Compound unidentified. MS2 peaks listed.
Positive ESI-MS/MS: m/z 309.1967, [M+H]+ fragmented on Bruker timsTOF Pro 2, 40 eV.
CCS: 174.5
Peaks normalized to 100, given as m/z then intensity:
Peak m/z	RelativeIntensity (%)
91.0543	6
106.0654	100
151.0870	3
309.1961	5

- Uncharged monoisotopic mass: 308.1889
- Assign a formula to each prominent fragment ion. 106.0654 C7H8N+; 91.0543 C7H7+
- Proposed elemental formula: C20H24N2O
- Rings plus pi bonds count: 10
- Deduced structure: O=C(CCc1ccncc1)NC1CCCC1Cc1ccccc1
